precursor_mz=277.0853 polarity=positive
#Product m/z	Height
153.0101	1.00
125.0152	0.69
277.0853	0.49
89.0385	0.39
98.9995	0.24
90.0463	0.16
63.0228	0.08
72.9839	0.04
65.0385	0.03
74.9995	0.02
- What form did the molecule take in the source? [M+H]+
- Which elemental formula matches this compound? C13H13ClN4O
- Fragment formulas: 153.0101 C8H6ClO+; 125.0152 C7H6Cl+; 89.0385 C7H5+
- How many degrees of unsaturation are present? 9
- Structure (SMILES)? Cc1cccc(C(=O)N2CCn3cnnc3C2)c1Cl
- Instrument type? Orbitrap ID-X, MSn scans merged into one pseudo-MS2
- Energy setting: merged NCE 20/40/45/60
